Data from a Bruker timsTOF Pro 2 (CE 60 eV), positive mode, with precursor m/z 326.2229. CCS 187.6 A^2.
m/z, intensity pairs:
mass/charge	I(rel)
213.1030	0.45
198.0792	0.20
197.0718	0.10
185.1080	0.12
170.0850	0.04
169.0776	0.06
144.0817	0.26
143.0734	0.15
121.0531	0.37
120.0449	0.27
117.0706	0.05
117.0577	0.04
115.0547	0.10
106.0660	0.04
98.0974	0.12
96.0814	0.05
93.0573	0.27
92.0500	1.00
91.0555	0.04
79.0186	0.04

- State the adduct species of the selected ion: [M+H]+
- So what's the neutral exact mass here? 325.2154
- What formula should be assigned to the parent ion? C20H28N3O+
- Note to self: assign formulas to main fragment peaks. 213.1030 C13H13N2O+, 121.0531 C7H7NO+, 92.0500 C6H6N+
- Label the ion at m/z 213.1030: C13H13N2O+
- Loss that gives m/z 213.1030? C7H15N
- Empirical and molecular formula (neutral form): C20H27N3O
- Rings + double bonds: 9
- Which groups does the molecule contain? amide; pyridine
- Write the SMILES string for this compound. Cc1cc(C(=O)N2CC(C(C)(C)C)C2)c(C)n1Cc1ccncc1
